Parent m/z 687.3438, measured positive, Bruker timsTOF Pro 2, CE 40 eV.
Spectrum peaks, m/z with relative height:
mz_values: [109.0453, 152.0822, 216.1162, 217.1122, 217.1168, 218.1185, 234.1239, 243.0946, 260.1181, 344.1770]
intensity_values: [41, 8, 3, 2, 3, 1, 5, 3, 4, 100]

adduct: [2M+H]+
neutral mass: 343.1696
formula: C19H22FN3O2
precursor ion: C38H45F2N6O4+
smiles: O=C(c1cc(C2CC2)[nH]n1)N(Cc1ccc(F)cc1)C1CCOCC1
